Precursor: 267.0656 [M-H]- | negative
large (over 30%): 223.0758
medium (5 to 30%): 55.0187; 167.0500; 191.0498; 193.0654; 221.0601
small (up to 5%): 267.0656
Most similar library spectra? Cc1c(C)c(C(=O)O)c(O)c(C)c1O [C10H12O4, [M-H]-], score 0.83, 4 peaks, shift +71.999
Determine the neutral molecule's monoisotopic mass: 268.0736
Assigned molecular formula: C16H12O4
Superclass/class: Dibenzofurans
Output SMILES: c1cc(C(=O)CCC(=O)O)cc2c1oc1ccccc12
What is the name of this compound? Furobufen
Instrument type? Orbitrap ID-X, MSn scans merged into one pseudo-MS2
Collision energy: stepped or merged NCE 15/20/40/60
